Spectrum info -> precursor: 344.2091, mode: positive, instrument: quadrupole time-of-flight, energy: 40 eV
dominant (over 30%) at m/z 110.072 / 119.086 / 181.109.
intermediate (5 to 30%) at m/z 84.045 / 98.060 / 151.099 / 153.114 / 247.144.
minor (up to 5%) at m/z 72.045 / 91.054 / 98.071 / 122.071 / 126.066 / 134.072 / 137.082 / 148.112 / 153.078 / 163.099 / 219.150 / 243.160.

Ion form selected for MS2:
[M+H]+
Identify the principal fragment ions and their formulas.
247.144 C14H19N2O2+, 181.109 C8H13N4O+, 153.114 C7H13N4+, 151.099 C7H11N4+, 119.086 C9H11+, 110.072 C5H8N3+, 98.060 C5H8NO+, 84.045 C4H6NO+
What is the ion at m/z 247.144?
C14H19N2O2+
Identify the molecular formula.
C18H25N5O2
Best-matching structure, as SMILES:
Cc1n[nH]c(C2CN(CC(=O)NCCc3ccccc3C)CCO2)n1
Name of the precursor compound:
2-[2-(3-methyl-1H-1,2,4-triazol-5-yl)morpholin-4-yl]-N-[2-(2-methylphenyl)ethyl]acetamide
